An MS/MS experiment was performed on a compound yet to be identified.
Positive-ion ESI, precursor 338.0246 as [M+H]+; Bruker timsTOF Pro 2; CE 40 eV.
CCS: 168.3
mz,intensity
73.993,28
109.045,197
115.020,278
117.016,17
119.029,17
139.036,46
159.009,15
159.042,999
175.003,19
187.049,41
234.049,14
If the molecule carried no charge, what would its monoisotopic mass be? 337.0167
Neutral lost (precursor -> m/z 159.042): C3H5N3O2S2
Give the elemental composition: C11H10F3N3O2S2
Degree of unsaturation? 7
SMILES: O=S(=O)(Nc1nnc(C)s1)c1cc(C(F)(F)F)ccc1C
